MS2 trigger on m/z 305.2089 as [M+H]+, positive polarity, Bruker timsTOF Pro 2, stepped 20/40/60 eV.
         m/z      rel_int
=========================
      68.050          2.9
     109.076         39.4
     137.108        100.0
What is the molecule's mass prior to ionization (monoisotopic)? 304.2012
Identify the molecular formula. C15H24N6O
Report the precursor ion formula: C15H25N6O+
Present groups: tertiary amine; morpholine; pyrazole
Deduced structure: CCn1nc(C)c(CN2CCOC(c3nc(C)n[nH]3)C2)c1C
